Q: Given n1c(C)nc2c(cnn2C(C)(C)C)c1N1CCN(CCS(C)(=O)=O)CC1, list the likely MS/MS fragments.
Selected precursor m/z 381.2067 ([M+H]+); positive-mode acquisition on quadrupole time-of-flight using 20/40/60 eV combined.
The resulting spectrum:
strong (>30%): 176.094 202.109 381.208
medium (5-30%): 133.052 219.136 325.145
weak (<5%): 108.068 148.087 150.059 150.078 232.156 275.199
